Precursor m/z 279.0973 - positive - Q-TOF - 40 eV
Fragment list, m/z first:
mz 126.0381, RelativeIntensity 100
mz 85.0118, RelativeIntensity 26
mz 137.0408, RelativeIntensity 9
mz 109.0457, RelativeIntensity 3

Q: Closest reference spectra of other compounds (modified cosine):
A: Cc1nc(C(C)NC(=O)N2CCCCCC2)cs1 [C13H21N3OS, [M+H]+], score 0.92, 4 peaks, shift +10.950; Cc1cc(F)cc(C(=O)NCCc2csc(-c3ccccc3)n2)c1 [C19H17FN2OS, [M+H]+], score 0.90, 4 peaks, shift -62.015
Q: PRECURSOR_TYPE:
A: [M+H]+
Q: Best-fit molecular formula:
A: C14H15FN2OS
Q: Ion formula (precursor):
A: C14H16FN2OS+
Q: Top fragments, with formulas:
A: 137.0408 C8H6FO+
Q: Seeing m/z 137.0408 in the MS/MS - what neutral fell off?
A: C6H10N2S
Q: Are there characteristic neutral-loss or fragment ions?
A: 109.0457 = fluorobenzyl
Q: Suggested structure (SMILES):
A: Cc1ccc(F)c(C(=O)NC(C)c2csc(C)n2)c1
Q: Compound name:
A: 2-fluoro-5-methyl-N-[1-(2-methyl-1,3-thiazol-4-yl)ethyl]benzamide
